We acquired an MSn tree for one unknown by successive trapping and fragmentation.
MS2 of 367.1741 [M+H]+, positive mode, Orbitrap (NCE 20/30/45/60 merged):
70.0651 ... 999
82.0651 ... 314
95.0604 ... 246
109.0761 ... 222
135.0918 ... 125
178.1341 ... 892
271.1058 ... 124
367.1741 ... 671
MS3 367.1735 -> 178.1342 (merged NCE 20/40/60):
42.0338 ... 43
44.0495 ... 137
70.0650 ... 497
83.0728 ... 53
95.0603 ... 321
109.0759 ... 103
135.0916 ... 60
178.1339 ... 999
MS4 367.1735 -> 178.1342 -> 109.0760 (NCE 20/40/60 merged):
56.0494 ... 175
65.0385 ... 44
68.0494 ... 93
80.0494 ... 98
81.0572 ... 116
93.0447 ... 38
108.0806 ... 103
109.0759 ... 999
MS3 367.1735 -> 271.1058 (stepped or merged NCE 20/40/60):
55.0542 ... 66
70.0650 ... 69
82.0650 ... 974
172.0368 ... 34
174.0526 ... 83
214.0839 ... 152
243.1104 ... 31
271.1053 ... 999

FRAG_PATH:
C18H22F3N4O+ -(C8H6F3NO)-> C10H16N3+ -(C4H7N)-> C6H9N2+
C18H22F3N4O+ -(C5H8N2)-> C13H14F3N2O+
1. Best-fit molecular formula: C18H21F3N4O
2. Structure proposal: N1(CC(=O)Nc2cccc(C(F)(F)F)c2)CCCC(c2ccnn2C)C1
